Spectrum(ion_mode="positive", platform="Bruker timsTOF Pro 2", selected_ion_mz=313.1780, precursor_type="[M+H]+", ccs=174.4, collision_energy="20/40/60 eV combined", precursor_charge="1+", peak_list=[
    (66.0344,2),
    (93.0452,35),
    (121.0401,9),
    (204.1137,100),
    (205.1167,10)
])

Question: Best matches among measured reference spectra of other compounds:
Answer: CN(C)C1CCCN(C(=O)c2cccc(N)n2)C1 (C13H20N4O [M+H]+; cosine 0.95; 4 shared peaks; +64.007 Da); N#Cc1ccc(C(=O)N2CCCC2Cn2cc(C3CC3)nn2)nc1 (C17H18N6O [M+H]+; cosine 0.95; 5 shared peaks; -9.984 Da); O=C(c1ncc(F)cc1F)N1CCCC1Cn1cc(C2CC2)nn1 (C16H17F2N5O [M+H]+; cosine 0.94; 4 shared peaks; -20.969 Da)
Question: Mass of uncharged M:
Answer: 312.1699
Question: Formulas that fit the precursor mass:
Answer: C18H23F3O (+2.0 ppm), C16H20N6O (+2.8 ppm), C20H24O3 (-5.8 ppm), C11H20F4N6 (+6.9 ppm), C15H24N2O5 (+7.1 ppm); 31 CHNOPSFCl formulas within 10 ppm
Question: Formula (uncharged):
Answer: C16H20N6O
Question: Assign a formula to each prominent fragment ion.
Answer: 204.1137 C11H14N3O+; 121.0401 C6H5N2O+; 93.0452 C5H5N2+
Question: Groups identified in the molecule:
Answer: amide, pyrrolidine
Question: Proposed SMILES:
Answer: N1(C(=O)c2cnc(C)cn2)CCCC1Cn1cc(C2CC2)nn1
Question: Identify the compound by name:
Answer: 2-[(2S)-2-[(4-cyclopropyl-1H-1,2,3-triazol-1-yl)methyl]pyrrolidine-1-carbonyl]-5-methylpyrazine
